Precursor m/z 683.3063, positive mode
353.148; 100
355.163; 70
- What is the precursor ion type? [2M+Na]+
- Assigned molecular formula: C18H22N2O4
- Top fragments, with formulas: 353.148 C18H22N2NaO4+
- Instrument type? Bruker timsTOF Pro 2
- Which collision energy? 20 eV
- CCS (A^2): 253.3
